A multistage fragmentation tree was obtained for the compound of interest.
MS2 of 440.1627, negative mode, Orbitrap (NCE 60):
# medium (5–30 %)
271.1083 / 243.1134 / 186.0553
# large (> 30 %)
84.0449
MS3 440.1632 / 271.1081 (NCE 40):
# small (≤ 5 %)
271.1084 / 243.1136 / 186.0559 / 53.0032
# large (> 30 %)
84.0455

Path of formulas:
C23H23FN3O5-, minus C8H8FNO2 gives C15H15N2O3-
1. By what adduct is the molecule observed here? [M+HCOO]-
2. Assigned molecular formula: C22H22FN3O3
3. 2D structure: O=C(Nc1ccc(CN2CCCC2=O)cc1)C1CC(=O)N(c2ccccc2F)C1
